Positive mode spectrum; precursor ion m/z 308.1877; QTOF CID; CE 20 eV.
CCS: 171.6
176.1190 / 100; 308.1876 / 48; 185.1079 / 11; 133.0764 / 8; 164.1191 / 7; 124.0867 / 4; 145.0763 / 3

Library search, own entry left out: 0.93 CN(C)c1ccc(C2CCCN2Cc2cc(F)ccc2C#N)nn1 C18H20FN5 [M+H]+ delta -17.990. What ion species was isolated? [M+H]+. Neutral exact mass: 307.1797. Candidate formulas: C18H21N5 (+2.4 ppm), C14H26FNO5 (+3.0 ppm), C15H27F2NOS (+7.4 ppm), C15H25N5S (-8.6 ppm); 16 CHNOPSFCl formulas within 10 ppm. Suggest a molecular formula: C18H21N5. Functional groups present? tertiary amine, nitrile, benzene ring, pyrrolidine. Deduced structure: CN(C)c1ccc(C2CCCN2Cc2ccccc2C#N)nn1.
